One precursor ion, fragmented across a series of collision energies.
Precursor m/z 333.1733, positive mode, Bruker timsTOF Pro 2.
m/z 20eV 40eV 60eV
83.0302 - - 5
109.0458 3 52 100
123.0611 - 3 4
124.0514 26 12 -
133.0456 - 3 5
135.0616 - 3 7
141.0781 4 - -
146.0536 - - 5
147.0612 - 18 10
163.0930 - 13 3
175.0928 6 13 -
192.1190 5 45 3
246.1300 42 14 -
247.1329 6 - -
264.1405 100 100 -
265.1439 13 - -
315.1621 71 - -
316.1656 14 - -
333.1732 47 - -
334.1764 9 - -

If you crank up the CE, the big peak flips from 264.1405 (C15H19FNO2+) to 109.0458 (C7H6F+).
- State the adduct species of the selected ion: [M+H]+
- Propose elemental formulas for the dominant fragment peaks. 315.1621 C17H20FN4O+; 264.1405 C15H19FNO2+; 246.1300 C15H17FNO+; 192.1190 C12H15FN+; 175.0928 C12H12F+; 163.0930 C11H12F+; 147.0612 C10H8F+; 109.0458 C7H6F+
- Formula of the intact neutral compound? C17H21FN4O2
- Please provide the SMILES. O=C(CCn1cncn1)N1CCC(O)(Cc2ccccc2F)CC1
